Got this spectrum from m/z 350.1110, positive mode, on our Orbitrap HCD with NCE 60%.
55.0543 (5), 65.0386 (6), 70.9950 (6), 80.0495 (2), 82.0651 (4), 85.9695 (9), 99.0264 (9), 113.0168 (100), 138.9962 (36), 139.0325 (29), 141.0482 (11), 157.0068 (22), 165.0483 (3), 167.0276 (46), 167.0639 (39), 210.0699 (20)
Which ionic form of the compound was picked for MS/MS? [M+H]+. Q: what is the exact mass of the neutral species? 349.1031. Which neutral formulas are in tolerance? C14H18ClF6N (+1.5 ppm), C15H19N5OS2 (+1.8 ppm), C14H15F4N3O3 (-3.5 ppm); 47 CHNOPSFCl formulas within 5 ppm. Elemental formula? C15H19N5OS2. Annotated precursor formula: C15H20N5OS2+. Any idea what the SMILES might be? O=C(Nc1nc(C2CC2)cs1)NC1CCN(c2nccs2)CC1.
